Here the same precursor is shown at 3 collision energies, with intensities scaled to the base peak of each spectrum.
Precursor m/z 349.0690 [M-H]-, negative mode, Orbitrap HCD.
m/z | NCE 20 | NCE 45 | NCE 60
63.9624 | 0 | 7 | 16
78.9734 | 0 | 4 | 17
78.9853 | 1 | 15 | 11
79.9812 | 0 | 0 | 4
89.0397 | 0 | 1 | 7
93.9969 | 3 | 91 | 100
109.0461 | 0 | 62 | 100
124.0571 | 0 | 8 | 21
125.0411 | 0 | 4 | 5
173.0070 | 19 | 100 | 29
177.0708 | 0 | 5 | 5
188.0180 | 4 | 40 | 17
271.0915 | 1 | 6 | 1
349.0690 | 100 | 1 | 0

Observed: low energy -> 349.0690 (C13H18FN2O4S2-) base peak; high energy -> 93.9969 (CH4NO2S-) base peak.
FORMULA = C13H19FN2O4S2
SMILES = Cc1ccc(S(=O)(=O)N2CCCC(NS(C)(=O)=O)C2)cc1F
